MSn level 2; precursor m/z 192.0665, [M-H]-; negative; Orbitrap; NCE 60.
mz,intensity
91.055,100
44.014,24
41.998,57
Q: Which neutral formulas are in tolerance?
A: C8H13F2NS (+0.5 ppm), C10H11NO3 (-0.6 ppm), C5H12ClN5O (+3.8 ppm)
Q: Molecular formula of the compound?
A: C10H11NO3
Q: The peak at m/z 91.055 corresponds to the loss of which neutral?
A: C3H3NO3
Q: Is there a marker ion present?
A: 41.998 = cyanate
Q: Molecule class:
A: Benzenoids > Benzene and substituted derivatives > Benzoic acids and derivatives
Q: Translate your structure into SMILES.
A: Cc1ccccc1C(=O)NCC(=O)O
Q: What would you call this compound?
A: 2-Methylhippuric acid
